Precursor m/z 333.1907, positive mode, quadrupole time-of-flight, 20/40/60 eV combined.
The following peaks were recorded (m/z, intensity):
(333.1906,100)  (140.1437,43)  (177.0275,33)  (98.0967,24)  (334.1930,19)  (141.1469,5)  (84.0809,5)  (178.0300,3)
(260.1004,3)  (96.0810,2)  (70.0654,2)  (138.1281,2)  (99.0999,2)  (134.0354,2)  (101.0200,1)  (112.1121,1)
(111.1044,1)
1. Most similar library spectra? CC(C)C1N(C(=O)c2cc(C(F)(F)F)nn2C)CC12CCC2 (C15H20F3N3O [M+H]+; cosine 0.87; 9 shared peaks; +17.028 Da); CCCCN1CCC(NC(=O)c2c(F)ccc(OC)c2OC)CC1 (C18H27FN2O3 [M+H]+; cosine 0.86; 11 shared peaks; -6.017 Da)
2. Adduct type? [M+H]+
3. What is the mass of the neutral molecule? 332.1824
4. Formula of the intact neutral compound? C15H23F3N4O
5. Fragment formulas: 177.0275 C6H4F3N2O+; 140.1437 C9H18N+; 98.0967 C6H12N+; 84.0809 C5H10N+
6. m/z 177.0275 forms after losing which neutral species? C9H20N2
7. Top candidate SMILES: CCCCN1CCC(NC(=O)c2cn(C)nc2C(F)(F)F)CC1
